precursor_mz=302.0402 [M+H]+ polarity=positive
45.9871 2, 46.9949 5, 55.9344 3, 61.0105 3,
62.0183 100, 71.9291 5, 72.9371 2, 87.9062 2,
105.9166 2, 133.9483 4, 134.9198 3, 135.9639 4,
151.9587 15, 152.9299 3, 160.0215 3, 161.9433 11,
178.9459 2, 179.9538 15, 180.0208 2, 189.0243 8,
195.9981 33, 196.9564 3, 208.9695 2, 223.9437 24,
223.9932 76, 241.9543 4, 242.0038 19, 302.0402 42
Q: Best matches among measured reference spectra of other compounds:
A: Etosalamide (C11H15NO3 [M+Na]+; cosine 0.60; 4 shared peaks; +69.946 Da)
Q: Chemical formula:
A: C16H12ClNOS
Q: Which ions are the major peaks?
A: 223.9932 C10H7ClNOS+; 195.9981 C9H7ClNS+; 189.0243 C10H7NOS+; 160.0215 C9H6NS+
Q: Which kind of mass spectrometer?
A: Orbitrap ID-X
Q: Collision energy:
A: NCE 30%
